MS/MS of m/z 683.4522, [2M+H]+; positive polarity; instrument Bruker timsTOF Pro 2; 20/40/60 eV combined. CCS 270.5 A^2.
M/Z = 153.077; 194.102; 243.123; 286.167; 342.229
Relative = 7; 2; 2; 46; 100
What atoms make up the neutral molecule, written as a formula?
C19H27N5O
Major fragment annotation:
342.229 C19H28N5O+; 286.167 C15H20N5O+; 153.077 C6H9N4O+
State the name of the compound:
2-benzyl-4-(1-tert-butyl-1H-1,2,4-triazole-3-carbonyl)-1-methylpiperazine
Best-matching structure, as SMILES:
CN1CCN(C(=O)c2ncn(C(C)(C)C)n2)CC1Cc1ccccc1
